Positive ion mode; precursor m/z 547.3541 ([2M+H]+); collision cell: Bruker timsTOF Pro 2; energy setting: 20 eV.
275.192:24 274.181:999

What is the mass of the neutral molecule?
273.1729
Which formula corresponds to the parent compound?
C17H23NO2
Parent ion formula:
C34H47N2O4+
From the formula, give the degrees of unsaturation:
7
